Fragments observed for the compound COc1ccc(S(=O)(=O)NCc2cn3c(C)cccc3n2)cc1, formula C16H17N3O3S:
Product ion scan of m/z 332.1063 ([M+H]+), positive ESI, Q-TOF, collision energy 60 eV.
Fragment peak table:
large (over 30%):
119.061 / 145.077
medium (5 to 30%):
92.051 / 117.046 / 160.088
small (up to 5%):
77.040 / 133.077 / 143.061
